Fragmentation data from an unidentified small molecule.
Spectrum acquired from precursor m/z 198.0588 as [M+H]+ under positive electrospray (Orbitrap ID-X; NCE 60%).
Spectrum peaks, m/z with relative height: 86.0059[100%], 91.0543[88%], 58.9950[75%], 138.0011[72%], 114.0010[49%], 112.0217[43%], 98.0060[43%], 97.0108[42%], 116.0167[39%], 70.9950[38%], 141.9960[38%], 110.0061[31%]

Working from [M+H]+: M = 198.0588 - 1.0073 = 197.0515 Da.
The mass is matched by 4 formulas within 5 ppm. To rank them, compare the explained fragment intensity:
C9H11NO2S +2.4 ppm, 100%
C6H12FNO3S -3.4 ppm, 38%
C7H5F2N5 +1.1 ppm, 13%
C4H6F3N5O -4.7 ppm, 13%
Fragments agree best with C9H11NO2S, which has 5 rings plus double bonds and a +2.4 ppm error.
Annotated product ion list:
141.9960 C5H4NO2S+, loss of C4H8
138.0011 C6H4NOS+, loss of C3H8O
116.0167 C4H6NOS+, loss of C5H6O
114.0010 C4H4NOS+, loss of C5H8O
112.0217 C5H6NS+, loss of C4H6O2
110.0061 C5H4NS+, loss of C4H8O2
98.0060 C4H4NS+, loss of C5H8O2
86.0059 C3H4NS+, loss of C6H8O2
Fragments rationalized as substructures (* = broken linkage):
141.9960 *C(*)c1ncsc1C(=O)O
114.0010 *C(=O)c1scnc1*
86.0059 *c1ncsc1*
With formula C9H11NO2S, the structure that explains the spectrum is O=C(O)c1scnc1C1CCCC1.
